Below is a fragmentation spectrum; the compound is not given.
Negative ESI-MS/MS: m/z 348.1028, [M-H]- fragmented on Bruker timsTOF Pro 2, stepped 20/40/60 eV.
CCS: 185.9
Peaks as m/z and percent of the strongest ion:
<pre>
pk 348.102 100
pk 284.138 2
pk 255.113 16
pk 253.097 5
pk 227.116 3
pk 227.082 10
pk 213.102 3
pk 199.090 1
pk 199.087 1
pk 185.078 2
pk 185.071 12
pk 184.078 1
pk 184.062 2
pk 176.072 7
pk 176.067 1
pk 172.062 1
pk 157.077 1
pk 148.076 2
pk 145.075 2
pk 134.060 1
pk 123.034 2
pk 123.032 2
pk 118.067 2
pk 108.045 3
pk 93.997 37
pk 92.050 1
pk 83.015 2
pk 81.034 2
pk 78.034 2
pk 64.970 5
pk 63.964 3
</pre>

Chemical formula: C16H19N3O4S. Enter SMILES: N(C)S(=O)(=O)c1cc(C(=O)N2CCCC2c2ccncc2)c(C)o1.
